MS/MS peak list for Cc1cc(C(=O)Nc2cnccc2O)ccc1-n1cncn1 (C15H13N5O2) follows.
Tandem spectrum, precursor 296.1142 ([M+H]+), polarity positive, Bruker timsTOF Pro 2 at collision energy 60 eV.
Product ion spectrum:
77.0391 / 60 C6H5+ | 78.0352 / 29 C5H4N+ | 89.0392 / 11 C7H5+ | 104.0498 / 100 C7H6N+ | 131.0610 / 22 | 132.0452 / 14 C8H6NO+ | 159.0568 / 6 | 186.0669 / 4 C10H8N3O+
